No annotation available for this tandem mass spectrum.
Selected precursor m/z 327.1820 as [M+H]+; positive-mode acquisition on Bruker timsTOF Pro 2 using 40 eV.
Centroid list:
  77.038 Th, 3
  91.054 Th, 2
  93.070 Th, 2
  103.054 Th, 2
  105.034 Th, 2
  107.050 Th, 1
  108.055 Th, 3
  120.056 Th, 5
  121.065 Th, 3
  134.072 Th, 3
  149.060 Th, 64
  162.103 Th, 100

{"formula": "C18H22N4O2", "smiles": "c1cnnc(N2CCCC2CNCc2cccc3c2OCCO3)c1", "name": "[(2,3-dihydro-1,4-benzodioxin-5-yl)methyl]({[1-(pyridazin-3-yl)pyrrolidin-2-yl]methyl})amine"}
